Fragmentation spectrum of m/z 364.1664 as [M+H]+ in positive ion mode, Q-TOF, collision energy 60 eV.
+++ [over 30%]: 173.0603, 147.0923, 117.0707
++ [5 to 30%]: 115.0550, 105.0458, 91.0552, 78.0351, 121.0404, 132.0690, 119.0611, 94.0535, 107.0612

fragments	173.0603 C11H9O2+; 147.0923 C9H11N2+; 117.0707 C9H9+; 115.0550 C9H7+; 105.0458 C6H5N2+
formula	C21H21N3O3
rdbe	13
groups	amide, lactam, benzene ring, pyridine, furan
smiles	Cc1cc2cc(C(=O)NC3CCCN(c4cccnc4)C3=O)oc2cc1C
